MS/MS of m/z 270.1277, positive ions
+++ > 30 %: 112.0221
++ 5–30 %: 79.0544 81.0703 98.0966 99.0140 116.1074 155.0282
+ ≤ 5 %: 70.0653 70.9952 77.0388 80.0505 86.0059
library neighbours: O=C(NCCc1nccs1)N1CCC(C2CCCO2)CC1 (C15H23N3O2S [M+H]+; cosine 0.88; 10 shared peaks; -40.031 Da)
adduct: [M+H]+
candidate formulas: C12H16F5N (+0.5 ppm), C12H19N3O2S (+2.3 ppm), C7H14F3N7O (-2.9 ppm), C17H16FNO (-4.3 ppm), C14H20ClNO2 (+8.1 ppm); 18 CHNOPSFCl formulas within 10 ppm
formula: C12H19N3O2S
precursor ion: C12H20N3O2S+
smiles: OCC1CCCN(C(=O)NCCc2nccs2)C1
name: 3-(hydroxymethyl)-N-[2-(1,3-thiazol-2-yl)ethyl]piperidine-1-carboxamide
instrument: Bruker timsTOF Pro 2
collision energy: 60 eV
ccs: 160.0
